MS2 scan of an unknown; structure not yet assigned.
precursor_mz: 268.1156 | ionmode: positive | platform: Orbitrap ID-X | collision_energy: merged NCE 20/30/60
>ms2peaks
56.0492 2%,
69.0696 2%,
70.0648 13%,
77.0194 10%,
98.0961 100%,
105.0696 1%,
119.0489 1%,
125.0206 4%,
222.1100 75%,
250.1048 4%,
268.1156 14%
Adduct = [M+H]+
Formula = C11H16F3NO3
Smiles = CC1(C(=O)O)CCCN(C(=O)CCC(F)(F)F)C1
Name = 3-methyl-1-(4,4,4-trifluorobutanoyl)piperidine-3-carboxylic acid
